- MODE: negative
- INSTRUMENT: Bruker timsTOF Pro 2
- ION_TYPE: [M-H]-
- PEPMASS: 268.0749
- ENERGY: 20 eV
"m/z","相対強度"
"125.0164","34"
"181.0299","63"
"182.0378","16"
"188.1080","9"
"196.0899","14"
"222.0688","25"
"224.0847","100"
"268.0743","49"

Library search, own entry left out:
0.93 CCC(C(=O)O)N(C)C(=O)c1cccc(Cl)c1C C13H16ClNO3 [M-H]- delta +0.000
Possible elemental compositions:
C13H16ClNO3 (+1.1 ppm), C6H16ClN7OS (-1.4 ppm), C11H15N3O3S (-4.6 ppm), C11H12F5NO (-6.4 ppm), C6H13ClFN7O2 (+6.9 ppm); 24 CHNOPSFCl formulas within 10 ppm
What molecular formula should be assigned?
C13H16ClNO3
Can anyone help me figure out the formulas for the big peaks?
224.0847 C12H15ClNO-, 222.0688 C12H13ClNO-, 196.0899 C11H15ClN-, 188.1080 C12H14NO-, 182.0378 C9H9ClNO-, 125.0164 C7H6Cl-
Loss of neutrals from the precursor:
CO2 (carbon dioxide) to 224.0847; CH2O2 (formic acid (or H2O + CO)) to 222.0688
Rings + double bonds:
6
Best-matching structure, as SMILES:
Cc1c(Cl)cccc1C(=O)N(CC(=O)O)C(C)C
So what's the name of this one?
2-[1-(3-chloro-2-methylphenyl)-N-(propan-2-yl)formamido]acetic acid
